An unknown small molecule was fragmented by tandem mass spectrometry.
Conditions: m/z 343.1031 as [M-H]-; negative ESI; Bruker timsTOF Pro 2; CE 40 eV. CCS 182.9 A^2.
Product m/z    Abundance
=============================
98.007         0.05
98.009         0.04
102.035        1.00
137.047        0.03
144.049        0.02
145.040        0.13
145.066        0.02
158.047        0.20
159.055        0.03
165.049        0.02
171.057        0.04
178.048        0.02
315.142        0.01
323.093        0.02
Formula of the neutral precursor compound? C17H17FN4OS
Connectivity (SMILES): c1cnc(CN2CC(F)CC2CNC(=O)c2ccc(C#N)cc2)s1
Record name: 4-cyano-N-{[(2S,4S)-4-fluoro-1-[(1,3-thiazol-2-yl)methyl]pyrrolidin-2-yl]methyl}benzamide
